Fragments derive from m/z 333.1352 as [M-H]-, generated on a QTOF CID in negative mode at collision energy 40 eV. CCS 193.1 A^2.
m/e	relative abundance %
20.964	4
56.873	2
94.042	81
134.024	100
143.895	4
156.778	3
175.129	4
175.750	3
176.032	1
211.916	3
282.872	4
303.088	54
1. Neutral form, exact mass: 334.1430
2. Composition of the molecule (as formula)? C19H18N4O2
3. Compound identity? N-(3-ethoxyphenyl)-3-[(pyrazin-2-yl)amino]benzamide
4. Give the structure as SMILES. C(=O)(Nc1cccc(OCC)c1)c1cccc(Nc2cnccn2)c1
